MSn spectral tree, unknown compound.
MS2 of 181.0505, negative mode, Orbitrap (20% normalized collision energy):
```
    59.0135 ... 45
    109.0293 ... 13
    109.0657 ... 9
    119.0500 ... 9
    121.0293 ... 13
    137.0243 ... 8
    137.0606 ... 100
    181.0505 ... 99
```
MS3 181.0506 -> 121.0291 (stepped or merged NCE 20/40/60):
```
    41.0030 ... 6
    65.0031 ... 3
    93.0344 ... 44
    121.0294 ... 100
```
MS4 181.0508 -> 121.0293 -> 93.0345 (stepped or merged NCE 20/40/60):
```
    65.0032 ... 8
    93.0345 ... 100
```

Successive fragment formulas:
C9H9O4- -(C2H4O2)-> C7H5O2- -(CO)-> C6H5O-
Q: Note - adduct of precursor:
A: [M-H]-
Q: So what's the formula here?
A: C9H10O4
Q: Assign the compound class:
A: Phenylpropanoic acids
Q: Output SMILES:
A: O=C(O)CCc1ccc(O)c(O)c1
Q: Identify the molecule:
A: Dihydrocaffeic acid
